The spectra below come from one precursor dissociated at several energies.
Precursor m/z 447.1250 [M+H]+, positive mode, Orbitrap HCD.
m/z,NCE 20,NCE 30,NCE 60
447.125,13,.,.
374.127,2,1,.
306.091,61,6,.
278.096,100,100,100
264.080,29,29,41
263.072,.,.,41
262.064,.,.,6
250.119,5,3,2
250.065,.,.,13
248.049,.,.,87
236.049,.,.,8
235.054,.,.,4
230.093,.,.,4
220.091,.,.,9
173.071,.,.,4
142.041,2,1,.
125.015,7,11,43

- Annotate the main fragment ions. 306.091 C14H16N3O3S+, 278.096 C13H16N3O2S+, 264.080 C12H14N3O2S+, 250.065 C11H12N3O2S+, 248.049 C11H10N3O2S+, 125.015 C7H6Cl+
- So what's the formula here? C21H23ClN4O3S
- Structure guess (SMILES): CCCc1cnc2c(c1SCC(=O)NCc1ccccc1Cl)c(=O)n(C)c(=O)n2C
